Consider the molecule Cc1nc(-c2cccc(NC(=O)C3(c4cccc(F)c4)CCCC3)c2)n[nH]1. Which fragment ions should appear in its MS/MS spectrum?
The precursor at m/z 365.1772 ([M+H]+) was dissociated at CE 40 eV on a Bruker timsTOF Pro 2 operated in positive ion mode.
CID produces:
(109.0456 100) C7H6F+
(135.0614 2) C9H8F+
(158.0724 3)
(163.0929 90) C11H12F+
(173.0831 3)
(174.0911 15) C11H12NO+
(175.0986 58)
(176.0955 6)
(201.0785 11) C10H9N4O+
(203.0932 3) C10H11N4O+
(365.1782 77) C21H22FN4O+
Ion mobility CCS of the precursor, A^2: 198.8
